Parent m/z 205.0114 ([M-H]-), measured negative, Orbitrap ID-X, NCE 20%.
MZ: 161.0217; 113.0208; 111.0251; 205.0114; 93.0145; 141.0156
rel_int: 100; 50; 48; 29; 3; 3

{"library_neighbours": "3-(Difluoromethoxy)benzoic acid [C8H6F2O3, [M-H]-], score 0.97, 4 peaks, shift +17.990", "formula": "C8H5F3O3", "smiles": "O=C(O)c1cc(F)cc(OC(F)F)c1", "name": "3-(difluoromethoxy)-5-fluorobenzoic acid"}
